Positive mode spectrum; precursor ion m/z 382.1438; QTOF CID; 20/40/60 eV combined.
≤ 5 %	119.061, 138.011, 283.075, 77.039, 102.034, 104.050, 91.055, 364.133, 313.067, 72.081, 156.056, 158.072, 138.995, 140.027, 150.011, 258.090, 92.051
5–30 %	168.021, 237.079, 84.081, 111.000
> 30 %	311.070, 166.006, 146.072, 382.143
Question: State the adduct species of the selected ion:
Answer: [M+H]+
Question: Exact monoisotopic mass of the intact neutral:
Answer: 381.1356
Question: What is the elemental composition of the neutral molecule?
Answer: C20H20ClN5O
Question: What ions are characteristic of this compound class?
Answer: 77.039 = phenyl
Question: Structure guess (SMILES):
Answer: O=C(c1cc(Cl)ccc1NCc1ncnn1-c1ccccc1)N1CCCC1
